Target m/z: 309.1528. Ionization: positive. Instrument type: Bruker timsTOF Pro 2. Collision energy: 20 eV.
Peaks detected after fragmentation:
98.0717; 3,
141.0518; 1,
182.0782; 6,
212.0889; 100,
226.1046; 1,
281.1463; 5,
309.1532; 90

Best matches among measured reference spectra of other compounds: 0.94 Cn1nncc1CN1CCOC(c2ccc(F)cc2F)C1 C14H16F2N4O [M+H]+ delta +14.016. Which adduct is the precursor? [M+H]+. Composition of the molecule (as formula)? C15H18F2N4O. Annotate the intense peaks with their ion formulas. 212.0889 C11H12F2NO+, 182.0782 C10H10F2N+. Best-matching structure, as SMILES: CCn1nncc1CN1CCOC(c2ccc(F)cc2F)C1.
